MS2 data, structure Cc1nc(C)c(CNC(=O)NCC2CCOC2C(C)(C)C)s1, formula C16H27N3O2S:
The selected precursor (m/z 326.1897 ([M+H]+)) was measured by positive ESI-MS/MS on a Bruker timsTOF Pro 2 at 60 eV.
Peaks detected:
68.0495 : 3
70.9951 : 3
73.0105 : 9
85.0106 : 29
100.0221 : 5
114.0375 : 38
126.0375 : 75
127.0454 : 100
141.0483 : 4
169.0436 : 94
171.0394 : 5
CCS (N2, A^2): 177.7
